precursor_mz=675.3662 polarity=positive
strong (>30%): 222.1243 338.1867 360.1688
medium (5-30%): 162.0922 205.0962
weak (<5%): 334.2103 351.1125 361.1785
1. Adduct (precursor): [2M+H]+
2. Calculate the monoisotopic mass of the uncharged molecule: 337.1790
3. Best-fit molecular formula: C20H23N3O2
4. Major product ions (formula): 338.1867 C20H24N3O2+, 222.1243 C11H16N3O2+, 205.0962 C11H13N2O2+, 162.0922 C10H12NO+
5. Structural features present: amide; urea; benzene ring
6. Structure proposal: c1ccc(NC(C)=O)cc1C(C)NC(=O)NC1CCc2ccccc21
7. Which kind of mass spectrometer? Bruker timsTOF Pro 2
8. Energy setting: 20 eV
9. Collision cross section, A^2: 254.9
